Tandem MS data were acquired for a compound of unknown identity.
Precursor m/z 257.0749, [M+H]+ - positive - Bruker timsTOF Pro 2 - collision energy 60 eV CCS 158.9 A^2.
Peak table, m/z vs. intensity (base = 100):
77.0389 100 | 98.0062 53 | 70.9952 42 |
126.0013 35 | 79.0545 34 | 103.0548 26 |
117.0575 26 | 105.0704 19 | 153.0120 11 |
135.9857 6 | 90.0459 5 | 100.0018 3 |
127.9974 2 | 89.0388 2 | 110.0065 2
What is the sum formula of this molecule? C14H12N2OS. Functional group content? benzene ring, thiophene, pyrimidine. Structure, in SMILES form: Cc1ccc(C)c(Oc2ncnc3ccsc23)c1. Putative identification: 4-(2,5-dimethylphenoxy)thieno[3,2-d]pyrimidine.
